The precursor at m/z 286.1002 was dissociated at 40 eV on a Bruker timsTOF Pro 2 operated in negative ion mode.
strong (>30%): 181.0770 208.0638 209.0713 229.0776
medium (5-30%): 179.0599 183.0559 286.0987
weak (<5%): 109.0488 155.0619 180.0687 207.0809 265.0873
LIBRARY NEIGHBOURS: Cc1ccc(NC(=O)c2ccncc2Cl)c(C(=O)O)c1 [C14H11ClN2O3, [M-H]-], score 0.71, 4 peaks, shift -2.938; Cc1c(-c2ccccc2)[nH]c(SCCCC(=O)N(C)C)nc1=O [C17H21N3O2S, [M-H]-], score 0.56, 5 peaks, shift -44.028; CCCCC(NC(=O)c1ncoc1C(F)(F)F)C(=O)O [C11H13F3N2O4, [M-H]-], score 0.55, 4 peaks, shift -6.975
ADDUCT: [M-H]-
FORMULA: C15H14FN3O2
GROUPS: amide, benzene ring, pyrimidine, aryl fluoride
SMILES: O=c1[nH]c(C=Cc2cc(C)ccc2F)ncc1C(=O)NC
